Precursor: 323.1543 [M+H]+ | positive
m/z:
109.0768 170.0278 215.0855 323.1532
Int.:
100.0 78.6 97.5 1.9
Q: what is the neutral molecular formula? C15H22N4O2S
Peak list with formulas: 215.0855 C9H15N2O2S+; 170.0278 C7H8NO2S+; 109.0768 C6H9N2+
Canonical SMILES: Cc1n[nH]c(C)c1CNCc1ccccc1S(=O)(=O)N(C)C
Instrument: Bruker timsTOF Pro 2
Collision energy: 20 eV
CCS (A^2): 245.1
